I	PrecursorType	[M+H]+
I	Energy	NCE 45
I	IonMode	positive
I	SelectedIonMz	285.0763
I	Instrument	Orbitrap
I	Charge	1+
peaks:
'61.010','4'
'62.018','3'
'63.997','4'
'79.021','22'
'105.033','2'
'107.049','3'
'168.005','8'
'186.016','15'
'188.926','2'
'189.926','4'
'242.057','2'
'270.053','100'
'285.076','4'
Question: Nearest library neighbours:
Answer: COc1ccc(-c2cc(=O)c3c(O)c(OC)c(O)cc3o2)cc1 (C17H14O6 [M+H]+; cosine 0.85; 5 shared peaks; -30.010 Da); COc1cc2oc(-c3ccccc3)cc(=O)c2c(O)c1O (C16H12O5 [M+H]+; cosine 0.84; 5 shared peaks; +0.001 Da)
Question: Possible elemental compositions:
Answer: C7H14F2N6S2 (+0.3 ppm), C16H12O5 (+1.9 ppm), C8H16N2O7S (+4.2 ppm); 20 CHNOPSFCl formulas within 5 ppm
Question: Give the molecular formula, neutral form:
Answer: C16H12O5
Question: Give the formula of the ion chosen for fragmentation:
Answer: C16H13O5+
Question: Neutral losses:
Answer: CH3 (a methyl radical) to 270.053
Question: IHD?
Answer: 11
Question: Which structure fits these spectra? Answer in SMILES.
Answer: COc1c(O)cc2oc(-c3ccccc3)cc(=O)c2c1O
Question: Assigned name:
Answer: Oroxylin A
Question: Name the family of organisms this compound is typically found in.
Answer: Lamiaceae
